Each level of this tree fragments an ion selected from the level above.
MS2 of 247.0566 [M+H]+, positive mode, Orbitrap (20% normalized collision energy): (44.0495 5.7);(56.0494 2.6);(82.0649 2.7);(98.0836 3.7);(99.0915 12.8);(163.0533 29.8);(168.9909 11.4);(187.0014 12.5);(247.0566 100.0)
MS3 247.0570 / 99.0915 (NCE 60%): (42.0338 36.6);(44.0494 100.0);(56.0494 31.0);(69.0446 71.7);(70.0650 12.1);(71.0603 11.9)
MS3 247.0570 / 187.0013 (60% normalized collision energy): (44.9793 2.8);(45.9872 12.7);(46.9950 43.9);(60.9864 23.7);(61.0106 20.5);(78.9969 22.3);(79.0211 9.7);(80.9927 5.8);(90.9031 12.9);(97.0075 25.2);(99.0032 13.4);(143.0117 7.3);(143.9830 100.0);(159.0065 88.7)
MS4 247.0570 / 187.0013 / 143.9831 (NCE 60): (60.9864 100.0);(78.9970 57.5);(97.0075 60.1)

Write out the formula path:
C9H15N2O2S2+, minus C4H4O2S2 gives C5H11N2+
1. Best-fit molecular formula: C9H14N2O2S2
2. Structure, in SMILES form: O=S(=O)(c1cccs1)N1CCCNCC1
3. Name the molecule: 1-(THIOPHENE-2-SULFONYL)-1,4-DIAZEPANE
